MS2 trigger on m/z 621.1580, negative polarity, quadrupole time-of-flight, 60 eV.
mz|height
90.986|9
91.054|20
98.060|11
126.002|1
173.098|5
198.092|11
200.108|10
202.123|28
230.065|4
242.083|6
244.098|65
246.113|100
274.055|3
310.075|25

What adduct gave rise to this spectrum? [2M-H]-. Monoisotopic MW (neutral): 311.0827. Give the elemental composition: C14H17NO5S. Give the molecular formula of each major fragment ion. 246.113 C14H16NO3-; 244.098 C14H14NO3-; 202.123 C13H16NO-. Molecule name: 3-{2-[(1,1-dioxo-1lambda6-thiolan-3-yl)formamido]ethyl}benzoic acid. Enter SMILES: c1ccc(CCNC(=O)C2CCS(=O)(=O)C2)cc1C(=O)O.
